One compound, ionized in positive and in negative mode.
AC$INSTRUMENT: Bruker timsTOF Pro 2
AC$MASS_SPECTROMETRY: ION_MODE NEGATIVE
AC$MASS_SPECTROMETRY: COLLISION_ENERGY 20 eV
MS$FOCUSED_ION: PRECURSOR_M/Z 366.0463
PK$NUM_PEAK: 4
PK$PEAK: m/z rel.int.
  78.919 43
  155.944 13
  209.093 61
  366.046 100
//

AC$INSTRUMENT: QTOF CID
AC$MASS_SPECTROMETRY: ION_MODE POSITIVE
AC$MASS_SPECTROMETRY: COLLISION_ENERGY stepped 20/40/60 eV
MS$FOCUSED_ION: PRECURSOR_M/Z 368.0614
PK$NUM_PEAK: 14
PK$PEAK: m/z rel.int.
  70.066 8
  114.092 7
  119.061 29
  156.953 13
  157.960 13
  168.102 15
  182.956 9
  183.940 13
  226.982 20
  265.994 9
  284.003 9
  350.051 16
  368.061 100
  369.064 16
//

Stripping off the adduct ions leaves 367.0536 from 366.0463 as [M-H]-; 367.0541 from 368.0614 as [M+H]+.
Q: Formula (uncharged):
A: C15H18BrN3O3
Q: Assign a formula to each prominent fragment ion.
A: from the [M-H]- precursor, 209.093 C10H13N2O3-, 155.944 C5H3BrN-, 78.919 Br-
Q: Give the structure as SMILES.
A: O=C(NC1CCN(C2CCOCC2)C1=O)c1ccncc1Br
